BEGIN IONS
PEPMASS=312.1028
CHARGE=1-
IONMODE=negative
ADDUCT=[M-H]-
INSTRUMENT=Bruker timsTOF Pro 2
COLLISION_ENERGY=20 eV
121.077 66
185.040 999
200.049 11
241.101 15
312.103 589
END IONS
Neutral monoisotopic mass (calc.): 313.1096
Precursor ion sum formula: C13H18N3O4S-
Which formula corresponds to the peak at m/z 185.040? C7H9N2O2S-
Seeing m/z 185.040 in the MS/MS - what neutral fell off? C6H9NO2
Formula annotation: C13H19N3O4S
Hydrogen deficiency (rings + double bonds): 6
Functional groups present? carboxylic acid, sulfonamide, pyrrolidine, pyrazole
Structure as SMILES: CC1(C(=O)O)CCCN1S(=O)(=O)c1cnn(C2CCC2)c1
